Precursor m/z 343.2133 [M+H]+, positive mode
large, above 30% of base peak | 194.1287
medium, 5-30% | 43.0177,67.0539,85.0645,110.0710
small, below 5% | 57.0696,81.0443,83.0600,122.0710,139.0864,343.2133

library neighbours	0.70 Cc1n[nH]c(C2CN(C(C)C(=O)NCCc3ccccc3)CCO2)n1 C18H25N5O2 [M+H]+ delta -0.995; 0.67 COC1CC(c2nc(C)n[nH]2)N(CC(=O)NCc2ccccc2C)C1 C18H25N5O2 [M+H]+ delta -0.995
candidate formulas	C12H26N10S (-0.7 ppm), C19H26N4O2 (+1.3 ppm), C16H30ClF3N2 (+3.1 ppm), C17H31N2O3P (-3.5 ppm), C9H27FN10OS (-4.0 ppm); 16 CHNOPSFCl formulas within 5 ppm
formula	C19H26N4O2
fragments	194.1287 C10H16N3O+, 110.0710 C5H8N3+, 85.0645 C5H9O+, 83.0600 C4H7N2+, 67.0539 C5H7+, 57.0696 C4H9+, 43.0177 C2H3O+
smiles	Cc1ccc(NC(=O)C(C)Nc2cnn(CC3CCCO3)c2)cc1C
instrument	Orbitrap ID-X
collision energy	stepped or merged NCE 20/30/60
